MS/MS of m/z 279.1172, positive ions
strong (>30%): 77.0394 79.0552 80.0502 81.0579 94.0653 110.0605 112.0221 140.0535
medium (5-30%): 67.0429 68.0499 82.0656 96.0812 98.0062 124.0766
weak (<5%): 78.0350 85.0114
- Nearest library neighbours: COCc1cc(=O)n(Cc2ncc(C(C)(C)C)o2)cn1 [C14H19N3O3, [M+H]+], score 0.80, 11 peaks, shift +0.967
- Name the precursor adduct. [M+H]+
- Top-ranked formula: C14H18N2O2S
- Peak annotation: 140.0535 C7H10NS+, 112.0221 C5H6NS+, 110.0605 C6H8NO+, 96.0812 C6H10N+, 94.0653 C6H8N+, 82.0656 C5H8N+, 81.0579 C5H7N+, 80.0502 C5H6N+
- Top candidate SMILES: CC(C)c1cnc(Cn2c3c(sc2=O)CCCC3)o1
- Which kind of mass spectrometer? Bruker timsTOF Pro 2
- Collision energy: 60 eV
- CCS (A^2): 165.8
